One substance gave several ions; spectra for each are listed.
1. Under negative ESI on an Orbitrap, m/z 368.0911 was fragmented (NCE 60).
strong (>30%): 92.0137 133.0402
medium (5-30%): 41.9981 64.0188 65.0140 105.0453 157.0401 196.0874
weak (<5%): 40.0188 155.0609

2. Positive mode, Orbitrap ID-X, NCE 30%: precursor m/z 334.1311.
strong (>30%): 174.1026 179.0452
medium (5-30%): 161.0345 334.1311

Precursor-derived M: 333.1217 from 368.0911 as [M+Cl]-; 333.1238 from 334.1311 as [M+H]+.
Question: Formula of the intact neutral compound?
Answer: C18H15N5O2
Question: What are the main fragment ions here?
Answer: from the [M+H]+ precursor, 174.1026 C10H12N3+; 161.0345 C8H5N2O2+
Question: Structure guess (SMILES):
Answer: Cc1ccn(-c2cccc(NC(=O)c3cc(-c4ccoc4)n[nH]3)c2)n1
